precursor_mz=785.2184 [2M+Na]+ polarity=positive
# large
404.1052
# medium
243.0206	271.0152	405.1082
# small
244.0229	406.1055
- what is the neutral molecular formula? C20H19N3O3S
- Inferred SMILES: c12ccccc1CCCN2C(=O)CNC(=O)c1nc(-c2cccs2)oc1C
- MS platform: Bruker timsTOF Pro 2
- Collision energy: 60 eV
- Collision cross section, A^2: 281.9
